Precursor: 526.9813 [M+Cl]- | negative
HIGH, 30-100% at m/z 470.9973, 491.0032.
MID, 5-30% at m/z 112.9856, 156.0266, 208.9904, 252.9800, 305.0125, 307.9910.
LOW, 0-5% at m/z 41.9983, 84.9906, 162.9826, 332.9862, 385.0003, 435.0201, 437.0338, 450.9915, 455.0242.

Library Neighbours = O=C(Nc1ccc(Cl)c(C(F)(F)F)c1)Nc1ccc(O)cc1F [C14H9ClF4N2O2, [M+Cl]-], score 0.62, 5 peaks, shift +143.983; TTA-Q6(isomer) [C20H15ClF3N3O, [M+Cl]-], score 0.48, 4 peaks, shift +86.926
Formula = C17H9ClF8N2O4
Diagnostic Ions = 41.9983 = cyanate
Smiles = O=C(NC(=O)c1c(F)cccc1F)Nc1ccc(OC(F)(F)C(F)OC(F)(F)F)c(Cl)c1
Name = Novaluron
Instrument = Orbitrap ID-X
Collision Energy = NCE 20
